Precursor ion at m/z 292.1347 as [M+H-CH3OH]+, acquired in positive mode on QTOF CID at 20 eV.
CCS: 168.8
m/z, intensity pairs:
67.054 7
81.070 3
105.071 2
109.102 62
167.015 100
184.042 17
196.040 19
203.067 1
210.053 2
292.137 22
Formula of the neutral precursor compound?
C17H22FNO4
Structure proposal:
c1(F)cc(C(=O)O)ccc1C(=O)N1CCCC1(CCC)COC
Substance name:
3-fluoro-4-[2-(methoxymethyl)-2-propylpyrrolidine-1-carbonyl]benzoic acid
